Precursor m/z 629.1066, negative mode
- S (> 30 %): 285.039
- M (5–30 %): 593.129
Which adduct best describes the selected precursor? [M+Cl]-
Exact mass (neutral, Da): 594.1373
What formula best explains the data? C30H26O13
Structure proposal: O=C(C=Cc1ccc(O)cc1)OCC1OC(Oc2ccc3c(=O)cc(-c4ccc(O)c(O)c4)oc3c2O)C(O)C(O)C1O
Instrument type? Orbitrap ID-X
Which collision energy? NCE 20
